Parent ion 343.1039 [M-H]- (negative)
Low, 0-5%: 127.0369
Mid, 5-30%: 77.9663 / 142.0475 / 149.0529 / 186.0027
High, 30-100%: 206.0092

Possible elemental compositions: C13H20ClF3N2O3 (-0.8 ppm), C14H18F2N4O2S (-2.0 ppm), C18H18FN2O2P (+6.3 ppm); 80 CHNOPSFCl formulas within 10 ppm. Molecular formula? C14H18F2N4O2S. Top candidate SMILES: Cc1nnc(C(NS(=O)(=O)c2cc(F)c(C)cc2F)C(C)C)[nH]1. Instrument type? Bruker timsTOF Pro 2. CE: 40 eV. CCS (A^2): 175.3.
